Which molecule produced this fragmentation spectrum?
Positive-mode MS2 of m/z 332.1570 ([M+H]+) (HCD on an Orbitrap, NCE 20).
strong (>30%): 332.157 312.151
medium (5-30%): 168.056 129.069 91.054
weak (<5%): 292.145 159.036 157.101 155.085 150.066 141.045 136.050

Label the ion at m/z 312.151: C18H19FN3O+. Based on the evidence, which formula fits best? C18H19F2N3O. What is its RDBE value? 10. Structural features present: amide; benzene ring; pyrazole. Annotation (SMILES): Cn1cc(C(=O)N2CC3(CC(c4ccccc4)C3)C2)c(C(F)F)n1.
